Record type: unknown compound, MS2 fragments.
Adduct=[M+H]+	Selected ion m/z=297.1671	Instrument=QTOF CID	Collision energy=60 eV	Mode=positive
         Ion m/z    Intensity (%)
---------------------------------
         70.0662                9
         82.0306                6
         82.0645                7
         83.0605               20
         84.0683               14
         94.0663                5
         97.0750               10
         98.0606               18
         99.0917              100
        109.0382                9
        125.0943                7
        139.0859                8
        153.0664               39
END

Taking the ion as [M+H]+, the neutral mass is 297.1671 - 1.0073 = 296.1598 Da.
Formula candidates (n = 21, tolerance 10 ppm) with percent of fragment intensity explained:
C12H20N6O3 +0.5 ppm, 100%
C10H22F2N6S +1.2 ppm, 78%
C10H17FN10 -7.9 ppm, 82%
C10H19F3N6O +8.7 ppm, 81%
The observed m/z 153.0664 matches C7H9N2O2+, which is contained in C12H20N6O3 and absent from C10H17FN10.
Note: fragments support C12H20N6O3 best. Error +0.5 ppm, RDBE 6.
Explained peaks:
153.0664 C7H9N2O2+, loss of C5H12N4O
99.0917 C5H11N2+, loss of C7H10N4O3
98.0606 C5H8NO+, loss of C7H13N5O2
97.0750 C5H9N2+, loss of C7H12N4O3
84.0683 C4H8N2+, loss of C8H13N4O3
83.0605 C4H7N2+, loss of C8H14N4O3
70.0662 C4H8N+, loss of C8H13N5O3
Substructure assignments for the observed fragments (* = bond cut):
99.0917 *CN1CCN(*)CC1
97.0750 *CN1CCN(*)CC1
84.0683 *N1CCN(*)CC1
83.0605 *N1CCN(*)CC1
Taken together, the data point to C(NC(=O)NC)C(=O)N1CCN(Cc2noc(C)n2)CC1 (C12H20N6O3).
